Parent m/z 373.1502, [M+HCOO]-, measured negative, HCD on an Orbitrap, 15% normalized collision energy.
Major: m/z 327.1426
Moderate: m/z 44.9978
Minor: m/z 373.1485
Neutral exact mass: 328.1522. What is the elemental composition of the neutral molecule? C16H24O7. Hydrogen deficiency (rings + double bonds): 5. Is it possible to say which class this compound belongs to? Organooxygen compounds / Carbohydrates and carbohydrate conjugates. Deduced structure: CC(O)CCc1ccc(OC2OC(CO)C(O)C(O)C2O)cc1.
